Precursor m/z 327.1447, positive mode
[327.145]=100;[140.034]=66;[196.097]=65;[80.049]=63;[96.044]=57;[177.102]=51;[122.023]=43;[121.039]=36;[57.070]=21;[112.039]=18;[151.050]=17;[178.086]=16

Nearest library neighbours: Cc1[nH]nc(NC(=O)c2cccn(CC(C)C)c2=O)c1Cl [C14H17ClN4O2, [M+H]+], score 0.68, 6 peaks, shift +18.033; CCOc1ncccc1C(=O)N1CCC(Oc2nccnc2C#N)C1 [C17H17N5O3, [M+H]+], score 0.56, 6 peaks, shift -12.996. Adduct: [M+H]+. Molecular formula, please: C17H18N4O3. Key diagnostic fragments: 57.070 = butyl cation. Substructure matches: pyridine. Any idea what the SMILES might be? n1(Cc2noc(-c3cccn(CC(C)C)c3=O)n2)ccccc1=O. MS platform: Orbitrap ID-X. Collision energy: merged NCE 15/20/30/60.
